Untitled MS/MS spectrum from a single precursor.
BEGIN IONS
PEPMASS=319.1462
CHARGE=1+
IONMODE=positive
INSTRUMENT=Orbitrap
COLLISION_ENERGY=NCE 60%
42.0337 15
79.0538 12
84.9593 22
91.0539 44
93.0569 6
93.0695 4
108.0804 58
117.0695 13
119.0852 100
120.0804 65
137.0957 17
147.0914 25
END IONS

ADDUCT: [M+H-H2O]+
FORMULA: C17H24N2O3S
SMILES: Cc1cc(C)c(S(=O)(=O)NCCC(O)c2cccn2C)cc1C
